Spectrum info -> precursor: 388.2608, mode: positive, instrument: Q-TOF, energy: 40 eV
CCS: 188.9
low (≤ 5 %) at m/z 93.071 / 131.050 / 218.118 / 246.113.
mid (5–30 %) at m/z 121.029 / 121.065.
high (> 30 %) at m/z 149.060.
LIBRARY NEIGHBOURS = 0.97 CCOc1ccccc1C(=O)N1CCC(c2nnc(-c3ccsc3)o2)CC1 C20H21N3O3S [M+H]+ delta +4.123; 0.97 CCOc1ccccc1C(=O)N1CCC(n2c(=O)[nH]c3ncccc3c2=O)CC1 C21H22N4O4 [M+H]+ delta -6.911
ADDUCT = [M+H]+
FORMULA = C22H33N3O3
FRAGMENTS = 149.060 C9H9O2+, 121.065 C8H9O+, 121.029 C7H5O2+
SMILES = CCOc1ccccc1C(=O)N1CCCC1C(=O)N1CCC(CN(C)CC)C1
